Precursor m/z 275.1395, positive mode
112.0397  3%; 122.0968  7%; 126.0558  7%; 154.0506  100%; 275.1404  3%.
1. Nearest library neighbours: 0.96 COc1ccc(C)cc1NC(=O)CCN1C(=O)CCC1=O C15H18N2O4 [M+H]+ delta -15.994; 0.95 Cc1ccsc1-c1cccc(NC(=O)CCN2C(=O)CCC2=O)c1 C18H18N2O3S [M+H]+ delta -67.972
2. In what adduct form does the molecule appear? [M+H]+
3. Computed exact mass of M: 274.1317
4. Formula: C15H18N2O3
5. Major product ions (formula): 154.0506 C7H8NO3+, 126.0558 C6H8NO2+, 122.0968 C8H12N+
6. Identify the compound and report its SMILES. Cc1ccc(NC(=O)CCN2C(=O)CCC2=O)cc1C
7. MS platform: Bruker timsTOF Pro 2
8. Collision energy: 20 eV
9. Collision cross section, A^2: 168.1
